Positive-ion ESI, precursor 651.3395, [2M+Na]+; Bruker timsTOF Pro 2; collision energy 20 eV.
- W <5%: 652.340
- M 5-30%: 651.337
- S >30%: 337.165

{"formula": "C17H22N4O2", "fragments": "337.165 C17H22N4NaO2+"}
